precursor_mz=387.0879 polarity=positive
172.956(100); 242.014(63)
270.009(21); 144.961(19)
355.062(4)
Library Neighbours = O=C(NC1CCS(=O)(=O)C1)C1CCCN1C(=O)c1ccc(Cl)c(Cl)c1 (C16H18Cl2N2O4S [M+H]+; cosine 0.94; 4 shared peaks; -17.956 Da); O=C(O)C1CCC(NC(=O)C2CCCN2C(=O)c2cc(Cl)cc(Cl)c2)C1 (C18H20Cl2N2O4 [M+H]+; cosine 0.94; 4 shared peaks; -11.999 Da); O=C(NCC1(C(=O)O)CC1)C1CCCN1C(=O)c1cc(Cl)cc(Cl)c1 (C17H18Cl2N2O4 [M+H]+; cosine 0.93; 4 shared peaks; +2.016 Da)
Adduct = [M+H]+
Formula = C17H20Cl2N2O4
Fragments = 270.009 C12H10Cl2NO2+, 242.014 C11H10Cl2NO+, 172.956 C7H3Cl2O+
Smiles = COC(=O)C(C)CNC(=O)C1CCCN1C(=O)c1cc(Cl)cc(Cl)c1
Instrument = Bruker timsTOF Pro 2
Collision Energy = stepped 20/40/60 eV
Ccs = 193.8
